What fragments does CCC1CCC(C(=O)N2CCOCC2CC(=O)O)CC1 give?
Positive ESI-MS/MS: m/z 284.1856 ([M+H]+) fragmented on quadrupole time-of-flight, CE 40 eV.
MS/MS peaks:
69.071:21[C5H9+] 86.061:100[C4H8NO+] 104.072:2[C4H10NO2+] 111.118:49[C8H15+] 146.082:31[C6H12NO3+] 182.155:5[C11H20NO+]
CCS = 167.7
